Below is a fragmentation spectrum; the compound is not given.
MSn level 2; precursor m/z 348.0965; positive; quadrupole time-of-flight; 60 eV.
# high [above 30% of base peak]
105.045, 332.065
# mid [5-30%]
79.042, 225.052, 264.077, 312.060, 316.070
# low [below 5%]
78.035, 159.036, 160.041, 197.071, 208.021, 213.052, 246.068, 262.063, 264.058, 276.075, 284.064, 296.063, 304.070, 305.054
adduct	[M+H]+
formula	C17H12F3N3O2
smiles	COc1ccccc1Oc1cc(C(F)(F)F)nc(-c2cccnc2)n1
